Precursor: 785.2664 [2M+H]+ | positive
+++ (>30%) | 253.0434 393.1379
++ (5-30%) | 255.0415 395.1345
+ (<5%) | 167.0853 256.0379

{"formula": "C21H20N4O2S", "precursor_ion": "C42H41N8O4S2+", "groups": "amide, lactam, benzene ring, piperidine, thiophene, pyrazole", "smiles": "O=C1NCC2C1CCCN2C(=O)c1cn(-c2ccccc2)nc1-c1cccs1", "name": "(4aR,7aS)-1-[1-phenyl-3-(thiophen-2-yl)-1H-pyrazole-4-carbonyl]-octahydro-1H-pyrrolo[3,4-b]pyridin-5-one", "instrument": "Bruker timsTOF Pro 2", "collision_energy": "stepped 20/40/60 eV"}
